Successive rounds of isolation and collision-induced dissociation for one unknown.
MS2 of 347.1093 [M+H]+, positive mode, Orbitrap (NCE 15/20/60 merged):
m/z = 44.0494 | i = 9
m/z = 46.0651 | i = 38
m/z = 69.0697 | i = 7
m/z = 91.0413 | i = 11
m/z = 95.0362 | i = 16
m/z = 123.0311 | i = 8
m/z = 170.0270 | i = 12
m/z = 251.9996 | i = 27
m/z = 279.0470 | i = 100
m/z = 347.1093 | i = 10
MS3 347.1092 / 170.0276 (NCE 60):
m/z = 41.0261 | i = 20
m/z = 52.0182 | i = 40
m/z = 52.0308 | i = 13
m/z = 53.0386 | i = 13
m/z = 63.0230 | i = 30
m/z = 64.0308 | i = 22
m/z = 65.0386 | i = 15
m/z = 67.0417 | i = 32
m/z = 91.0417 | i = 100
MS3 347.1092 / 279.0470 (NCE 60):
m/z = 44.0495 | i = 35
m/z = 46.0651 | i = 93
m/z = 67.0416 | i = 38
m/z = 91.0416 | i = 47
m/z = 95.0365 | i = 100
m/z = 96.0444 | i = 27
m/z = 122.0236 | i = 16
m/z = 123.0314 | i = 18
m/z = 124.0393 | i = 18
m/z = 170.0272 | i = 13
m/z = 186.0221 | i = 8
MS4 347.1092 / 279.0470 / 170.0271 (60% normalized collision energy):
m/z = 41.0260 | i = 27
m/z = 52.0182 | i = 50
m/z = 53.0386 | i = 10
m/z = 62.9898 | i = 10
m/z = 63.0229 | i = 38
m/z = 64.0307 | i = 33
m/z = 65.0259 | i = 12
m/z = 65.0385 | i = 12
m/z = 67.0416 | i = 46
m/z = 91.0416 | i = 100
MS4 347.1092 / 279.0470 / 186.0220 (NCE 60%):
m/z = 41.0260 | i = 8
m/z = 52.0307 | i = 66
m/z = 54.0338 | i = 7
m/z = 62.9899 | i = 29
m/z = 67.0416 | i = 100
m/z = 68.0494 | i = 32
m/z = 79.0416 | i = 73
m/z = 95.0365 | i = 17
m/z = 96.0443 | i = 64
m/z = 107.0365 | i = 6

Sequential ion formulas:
C14H23N2O4S2+, minus C7H15NO2S gives C7H8NO2S+
C14H23N2O4S2+, minus C5H8 gives C9H15N2O4S2+, minus C2H7NO2S gives C7H8NO2S+
1. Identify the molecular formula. C14H22N2O4S2
2. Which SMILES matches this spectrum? CS(=O)(=O)c1ccc(NCC2CCC2)c(S(=O)(=O)N(C)C)c1
